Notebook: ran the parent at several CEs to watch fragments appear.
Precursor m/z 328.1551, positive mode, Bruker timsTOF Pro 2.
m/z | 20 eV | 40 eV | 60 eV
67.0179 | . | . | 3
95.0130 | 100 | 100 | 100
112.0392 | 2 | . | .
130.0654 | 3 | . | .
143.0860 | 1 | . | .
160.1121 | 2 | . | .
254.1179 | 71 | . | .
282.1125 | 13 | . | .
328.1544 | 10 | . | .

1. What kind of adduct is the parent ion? [M+H]+
2. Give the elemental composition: C19H21NO4
3. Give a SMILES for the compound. CCOC(=O)C(Cc1ccccc1)N(C(=O)c1ccoc1)C1CC1
